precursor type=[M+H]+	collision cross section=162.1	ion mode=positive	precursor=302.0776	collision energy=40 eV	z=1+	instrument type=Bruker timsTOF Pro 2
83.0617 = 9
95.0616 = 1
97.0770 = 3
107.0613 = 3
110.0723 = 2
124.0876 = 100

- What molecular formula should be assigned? C12H13F2N3O2S
- The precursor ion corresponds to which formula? C12H14F2N3O2S+
- Putative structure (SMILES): Cc1nn(C)c(NS(=O)(=O)c2cc(F)cc(F)c2)c1C
